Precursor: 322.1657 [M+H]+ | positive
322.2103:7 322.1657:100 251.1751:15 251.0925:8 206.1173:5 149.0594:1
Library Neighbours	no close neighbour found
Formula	C18H19N5O
Fragments	251.0925 C14H11N4O+
Smiles	O=C(NCc1ccc(-n2cnc3ccccc32)nc1)NC1CCC1
Instrument	Orbitrap ID-X
Collision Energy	NCE 15
